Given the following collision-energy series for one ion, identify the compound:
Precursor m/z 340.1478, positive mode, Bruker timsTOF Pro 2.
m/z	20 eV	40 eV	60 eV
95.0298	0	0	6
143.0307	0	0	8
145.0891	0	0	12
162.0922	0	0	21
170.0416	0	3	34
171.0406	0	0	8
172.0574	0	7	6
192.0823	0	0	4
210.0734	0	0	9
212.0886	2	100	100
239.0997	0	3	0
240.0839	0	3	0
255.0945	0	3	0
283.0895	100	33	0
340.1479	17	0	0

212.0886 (C11H12F2NO+) becomes the base peak at high energy, while 283.0895 (C13H13F2N2O3+) holds that role at low energy.
- Adduct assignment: [M+H]+
- Give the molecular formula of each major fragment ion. 283.0895 C13H13F2N2O3+; 212.0886 C11H12F2NO+; 170.0416 C8H6F2NO+; 145.0891 C10H11N+
- Chemical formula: C16H19F2N3O3
- Proposed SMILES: O=C(NC1CCCN(c2ccc(OC(F)F)cc2)C1=O)N1CCC1
